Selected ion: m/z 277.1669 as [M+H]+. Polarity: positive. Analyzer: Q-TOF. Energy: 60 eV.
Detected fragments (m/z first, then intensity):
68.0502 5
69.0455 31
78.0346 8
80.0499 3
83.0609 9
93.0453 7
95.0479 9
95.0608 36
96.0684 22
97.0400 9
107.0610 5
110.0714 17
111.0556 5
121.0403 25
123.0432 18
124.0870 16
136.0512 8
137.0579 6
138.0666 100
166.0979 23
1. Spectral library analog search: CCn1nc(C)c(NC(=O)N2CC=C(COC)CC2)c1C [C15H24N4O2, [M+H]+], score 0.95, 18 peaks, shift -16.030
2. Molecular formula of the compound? C14H20N4O2
3. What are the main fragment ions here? 138.0666 C6H8N3O+, 95.0608 C5H7N2+, 69.0455 C3H5N2+
4. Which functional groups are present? amide; pyrazole
5. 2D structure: CCn1nc(C)c(NC(=O)c2cc(C(C)C)on2)c1C
